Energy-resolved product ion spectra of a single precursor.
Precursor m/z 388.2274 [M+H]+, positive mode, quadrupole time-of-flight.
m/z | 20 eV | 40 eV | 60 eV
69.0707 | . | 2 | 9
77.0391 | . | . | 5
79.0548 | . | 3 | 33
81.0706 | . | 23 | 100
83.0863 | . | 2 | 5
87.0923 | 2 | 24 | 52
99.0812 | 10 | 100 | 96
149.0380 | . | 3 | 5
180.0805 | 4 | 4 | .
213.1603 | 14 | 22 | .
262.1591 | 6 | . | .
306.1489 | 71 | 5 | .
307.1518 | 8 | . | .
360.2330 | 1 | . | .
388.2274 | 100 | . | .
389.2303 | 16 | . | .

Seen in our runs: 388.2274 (C18H34N3O4S+) tops the low-energy scan, 81.0706 (C6H9+) tops the high-energy scan.
FRAGMENTS	306.1489 C12H24N3O4S+; 213.1603 C11H21N2O2+; 99.0812 C6H11O+; 87.0923 C4H11N2+; 81.0706 C6H9+; 79.0548 C6H7+
FORMULA	C18H33N3O4S
SMILES	CC1CCOC(C(=O)N2CCN(S(=O)(=O)N(C)C3CCCCC3)CC2)C1
